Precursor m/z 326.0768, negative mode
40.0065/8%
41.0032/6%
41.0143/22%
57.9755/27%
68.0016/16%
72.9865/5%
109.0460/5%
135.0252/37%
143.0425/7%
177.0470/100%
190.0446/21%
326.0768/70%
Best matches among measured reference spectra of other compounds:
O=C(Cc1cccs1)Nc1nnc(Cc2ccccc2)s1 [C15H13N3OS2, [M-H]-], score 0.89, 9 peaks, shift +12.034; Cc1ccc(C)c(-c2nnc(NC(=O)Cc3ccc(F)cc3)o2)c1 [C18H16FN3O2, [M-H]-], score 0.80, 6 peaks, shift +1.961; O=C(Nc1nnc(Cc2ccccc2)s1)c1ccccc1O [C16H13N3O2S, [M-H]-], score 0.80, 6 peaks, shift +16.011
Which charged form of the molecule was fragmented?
[M-H]-
Exact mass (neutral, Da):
327.0842
Formula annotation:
C17H14FN3OS
Product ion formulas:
41.0032 C2HO-
Please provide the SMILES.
Cc1ccccc1-c1nnc(NC(=O)Cc2ccc(F)cc2)s1
Instrument:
Orbitrap ID-X, MSn scans merged into one pseudo-MS2
Energy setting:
stepped or merged NCE 20/40/45/60
